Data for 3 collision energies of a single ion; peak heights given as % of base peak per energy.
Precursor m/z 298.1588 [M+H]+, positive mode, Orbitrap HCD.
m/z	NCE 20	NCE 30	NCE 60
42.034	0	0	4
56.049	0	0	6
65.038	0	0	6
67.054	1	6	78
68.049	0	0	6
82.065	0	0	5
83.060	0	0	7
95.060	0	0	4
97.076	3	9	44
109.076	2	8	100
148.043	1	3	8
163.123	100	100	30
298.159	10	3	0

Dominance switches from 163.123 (C10H15N2+) to 109.076 (C6H9N2+) across the collision energy range.
Annotate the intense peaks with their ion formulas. 163.123 C10H15N2+; 109.076 C6H9N2+; 97.076 C5H9N2+; 67.054 C5H7+
Best-fit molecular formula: C14H23N3O2S
Putative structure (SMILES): Cn1cc(CN2CCS(=O)(=O)CC2)c(C2CCCC2)n1
